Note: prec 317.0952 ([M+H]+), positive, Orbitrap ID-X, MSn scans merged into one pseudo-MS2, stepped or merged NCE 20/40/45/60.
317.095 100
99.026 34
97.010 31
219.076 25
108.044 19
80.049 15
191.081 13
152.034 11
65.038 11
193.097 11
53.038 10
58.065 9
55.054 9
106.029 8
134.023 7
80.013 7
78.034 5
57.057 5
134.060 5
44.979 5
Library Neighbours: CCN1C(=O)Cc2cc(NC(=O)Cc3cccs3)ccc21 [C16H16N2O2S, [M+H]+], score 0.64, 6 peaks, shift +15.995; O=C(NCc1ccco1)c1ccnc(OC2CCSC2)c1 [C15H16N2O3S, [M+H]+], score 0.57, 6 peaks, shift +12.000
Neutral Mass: 316.0882
Formula: C16H16N2O3S
Fragments: 219.076 C11H11N2O3+, 99.026 C5H7S+, 97.010 C5H5S+
Smiles: CN1CCOc2ccc(NC(=O)Cc3cccs3)cc2C1=O
